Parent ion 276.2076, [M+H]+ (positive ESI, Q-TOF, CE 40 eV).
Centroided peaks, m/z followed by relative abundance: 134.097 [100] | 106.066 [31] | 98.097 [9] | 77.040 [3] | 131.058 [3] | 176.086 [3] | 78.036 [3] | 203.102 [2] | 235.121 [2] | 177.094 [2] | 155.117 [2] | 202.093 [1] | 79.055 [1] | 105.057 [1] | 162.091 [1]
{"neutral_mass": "275.1998", "precursor_ion": "C16H26N3O+", "fragments": "134.097 C9H12N+, 106.066 C7H8N+, 98.097 C6H12N+", "diagnostic_ions": "77.040 = phenyl", "formula": "C16H25N3O", "rdbe": "6", "groups": "amide; tertiary amine; aniline nitrogen; benzene ring; piperidine", "smiles": "CCN(CC(=O)NC1CCCN(C)C1)c1ccccc1"}
